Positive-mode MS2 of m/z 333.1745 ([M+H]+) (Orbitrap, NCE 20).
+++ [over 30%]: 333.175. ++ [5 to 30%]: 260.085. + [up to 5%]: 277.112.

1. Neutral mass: 332.1671
2. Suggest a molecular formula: C17H24N4OS
3. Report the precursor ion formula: C17H25N4OS+
4. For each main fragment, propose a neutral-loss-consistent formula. 277.112 C13H17N4OS+, 260.085 C13H14N3OS+
5. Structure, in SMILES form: O=C(NC(C)(C)C)C1CCN(c2ncnc3sc(CC)cc23)C1
